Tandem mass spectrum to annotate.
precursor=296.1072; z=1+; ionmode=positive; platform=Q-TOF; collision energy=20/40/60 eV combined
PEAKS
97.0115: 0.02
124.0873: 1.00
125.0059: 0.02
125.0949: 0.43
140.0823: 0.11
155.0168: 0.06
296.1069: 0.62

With [M+H]+ as the ion type, we get M = 296.1072 - 1.0073 = 295.0999.
Mass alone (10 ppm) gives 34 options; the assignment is C13H17N3O3S, error +2.9 ppm, RDBE 7.
Main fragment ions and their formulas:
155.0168 C7H7O2S+, loss of C6H11N3O
124.0873 C6H10N3+, loss of C7H8O3S
For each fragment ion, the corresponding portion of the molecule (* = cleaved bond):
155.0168 *CS(=O)(=O)c1ccccc1*
124.0873 *Cc1nnc(CC)n1C
Identified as 3-ethyl-5-[(2-methoxybenzenesulfonyl)methyl]-4-methyl-4H-1,2,4-triazole (C13H17N3O3S); SMILES: n1nc(CS(=O)(=O)c2ccccc2OC)n(C)c1CC
